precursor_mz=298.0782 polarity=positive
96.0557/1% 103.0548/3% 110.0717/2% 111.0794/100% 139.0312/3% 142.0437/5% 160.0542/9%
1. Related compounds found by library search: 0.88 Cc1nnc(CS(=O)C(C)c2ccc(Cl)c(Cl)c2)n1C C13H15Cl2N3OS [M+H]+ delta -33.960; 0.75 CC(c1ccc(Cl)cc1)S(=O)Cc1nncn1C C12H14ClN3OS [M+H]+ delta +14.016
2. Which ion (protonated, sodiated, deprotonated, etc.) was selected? [M+H]+
3. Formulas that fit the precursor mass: C13H16ClN3OS (+2.2 ppm), C18H13ClFN (-3.8 ppm), C11H18ClFNO3P (+4.2 ppm), C14H11N5OS (+8.4 ppm), C10H11F4N3O3 (-9.2 ppm); 46 CHNOPSFCl formulas within 10 ppm
4. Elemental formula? C13H16ClN3OS
5. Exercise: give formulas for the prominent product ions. 160.0542 C5H10N3OS+, 142.0437 C5H8N3S+
6. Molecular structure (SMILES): Cc1nnc(CS(=O)C(C)c2ccccc2Cl)n1C
7. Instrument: Bruker timsTOF Pro 2
8. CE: 40 eV
9. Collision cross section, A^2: 159.7
